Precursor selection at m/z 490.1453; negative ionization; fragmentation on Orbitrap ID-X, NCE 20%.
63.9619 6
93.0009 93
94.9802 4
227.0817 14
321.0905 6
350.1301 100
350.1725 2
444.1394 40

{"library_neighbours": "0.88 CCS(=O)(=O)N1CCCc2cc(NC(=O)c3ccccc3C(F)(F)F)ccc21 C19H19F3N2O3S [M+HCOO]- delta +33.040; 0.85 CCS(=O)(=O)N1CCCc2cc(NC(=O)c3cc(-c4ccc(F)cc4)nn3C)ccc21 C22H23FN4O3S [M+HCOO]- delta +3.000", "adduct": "[M+HCOO]-", "candidate_formulas": "C22H24FN3O4S (-0.1 ppm), C23H20FN7S (-3.1 ppm), C20H24ClN7OS (+4.4 ppm); 115 CHNOPSFCl formulas within 5 ppm", "formula": "C22H24FN3O4S", "neutral_losses": "CH2O2 (formic acid from the adduct) to 444.1394", "rdbe": "12", "smiles": "CCS(=O)(=O)N1CCCc2cc(NC(=O)C3CC(=O)N(c4ccc(F)cc4)C3)ccc21"}
